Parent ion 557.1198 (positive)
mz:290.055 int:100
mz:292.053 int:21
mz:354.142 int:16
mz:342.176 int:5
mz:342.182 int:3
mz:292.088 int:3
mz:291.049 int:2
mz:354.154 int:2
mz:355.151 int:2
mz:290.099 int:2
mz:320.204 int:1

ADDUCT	[2M+Na]+
FORMULA	C13H14ClNO3
INSTRUMENT	Bruker timsTOF Pro 2
COLLISION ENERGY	20 eV
CCS	230.4
